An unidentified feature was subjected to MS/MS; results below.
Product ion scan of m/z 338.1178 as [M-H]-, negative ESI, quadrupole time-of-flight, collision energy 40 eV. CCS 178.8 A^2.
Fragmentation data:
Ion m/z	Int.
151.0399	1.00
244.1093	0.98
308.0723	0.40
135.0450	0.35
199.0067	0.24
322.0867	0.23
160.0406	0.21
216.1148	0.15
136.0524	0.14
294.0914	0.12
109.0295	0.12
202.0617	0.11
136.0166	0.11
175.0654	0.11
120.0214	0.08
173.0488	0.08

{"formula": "C15H21N3O4S", "name": "4,5-dimethoxy-2-methyl-N-[1-(propan-2-yl)-1H-pyrazol-5-yl]benzene-1-sulfonamide", "smiles": "COc1cc(C)c(S(=O)(=O)Nc2ccnn2C(C)C)cc1OC"}
